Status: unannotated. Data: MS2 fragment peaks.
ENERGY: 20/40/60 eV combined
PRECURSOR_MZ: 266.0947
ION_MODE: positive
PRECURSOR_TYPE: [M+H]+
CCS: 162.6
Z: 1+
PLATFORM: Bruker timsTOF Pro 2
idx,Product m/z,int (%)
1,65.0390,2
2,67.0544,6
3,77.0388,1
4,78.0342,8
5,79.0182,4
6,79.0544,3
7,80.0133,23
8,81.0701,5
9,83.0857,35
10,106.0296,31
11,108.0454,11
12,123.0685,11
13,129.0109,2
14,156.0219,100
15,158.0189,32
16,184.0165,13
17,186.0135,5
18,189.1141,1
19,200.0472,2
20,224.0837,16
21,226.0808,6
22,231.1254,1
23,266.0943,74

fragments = 224.0837 C12H15ClNO+; 184.0165 C8H7ClNO2+; 156.0219 C7H7ClNO+; 123.0685 C7H9NO+; 108.0454 C6H6NO+; 106.0296 C6H4NO+; 83.0857 C6H11+; 78.0342 C5H4N+
formula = C14H16ClNO2
rdbe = 7
smiles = COc1ccc(NC(=O)CC2C=CCC2)cc1Cl
name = N-(3-chloro-4-methoxyphenyl)-2-(cyclopent-2-en-1-yl)acetamide
